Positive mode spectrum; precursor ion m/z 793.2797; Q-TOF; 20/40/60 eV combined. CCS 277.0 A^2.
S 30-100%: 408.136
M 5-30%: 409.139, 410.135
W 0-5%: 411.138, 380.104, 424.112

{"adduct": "[2M+Na]+", "formula": "C20H23N3O3S", "smiles": "CCOc1ncccc1C(=O)N1CSCC1C(=O)Nc1ccc(C)c(C)c1"}
